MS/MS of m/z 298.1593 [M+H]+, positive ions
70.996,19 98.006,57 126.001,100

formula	C14H23N3O2S
smiles	Cc1ncsc1C(=O)NCC1CN(CC(C)C)CCO1
instrument	Bruker timsTOF Pro 2
collision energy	60 eV
ccs	174.6
